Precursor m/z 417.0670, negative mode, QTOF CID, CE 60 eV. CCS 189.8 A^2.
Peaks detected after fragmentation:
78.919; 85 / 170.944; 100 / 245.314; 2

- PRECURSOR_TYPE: [M+HCOO]-
- Elemental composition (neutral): C15H21BrN2O4
- Diagnostic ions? 78.919 = bromide
- Report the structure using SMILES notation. CC(CNC(=O)N1CCOC(CO)C1)Oc1ccccc1Br
